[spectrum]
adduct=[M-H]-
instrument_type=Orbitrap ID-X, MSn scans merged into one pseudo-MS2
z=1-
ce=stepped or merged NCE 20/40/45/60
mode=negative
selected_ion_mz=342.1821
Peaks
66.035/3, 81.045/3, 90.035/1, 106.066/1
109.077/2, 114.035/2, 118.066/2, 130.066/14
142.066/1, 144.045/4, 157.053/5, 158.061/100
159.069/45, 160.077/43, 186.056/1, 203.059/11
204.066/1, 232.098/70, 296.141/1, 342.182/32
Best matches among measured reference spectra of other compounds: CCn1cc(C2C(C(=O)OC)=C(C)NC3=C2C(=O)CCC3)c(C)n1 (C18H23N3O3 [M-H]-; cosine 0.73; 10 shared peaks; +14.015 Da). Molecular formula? C19H25N3O3. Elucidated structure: c1(C)c(C2C(C(=O)OCC)=C(C)NC3=C2C(=O)CCC3)cnn1CC. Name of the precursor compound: ethyl 4-(1-ethyl-5-methyl-1H-pyrazol-4-yl)-2-methyl-5-oxo-1,4,5,6,7,8-hexahydro-3-quinolinecarboxylate.
